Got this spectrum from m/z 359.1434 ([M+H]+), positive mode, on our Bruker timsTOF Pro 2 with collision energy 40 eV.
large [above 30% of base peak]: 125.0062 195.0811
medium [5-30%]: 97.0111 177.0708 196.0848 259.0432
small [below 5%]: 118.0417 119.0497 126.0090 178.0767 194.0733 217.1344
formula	C19H22N2O3S
smiles	CC1CN(C(=O)c2ccccc2CS(=O)(=O)c2ccccc2)CCN1
